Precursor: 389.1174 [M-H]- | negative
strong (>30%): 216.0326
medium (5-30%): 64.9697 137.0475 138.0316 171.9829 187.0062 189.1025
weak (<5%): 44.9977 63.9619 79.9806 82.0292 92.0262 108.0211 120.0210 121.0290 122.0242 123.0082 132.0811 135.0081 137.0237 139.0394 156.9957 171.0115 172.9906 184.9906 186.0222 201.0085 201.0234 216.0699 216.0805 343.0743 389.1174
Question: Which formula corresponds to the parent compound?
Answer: C19H22N2O5S
Question: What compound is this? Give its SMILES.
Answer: c1(OC)ccc(OC)cc1S(=O)(=O)NCC1CC(=O)N(c2ccccc2)C1
Question: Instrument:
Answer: Orbitrap ID-X
Question: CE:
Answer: 45% (normalized)
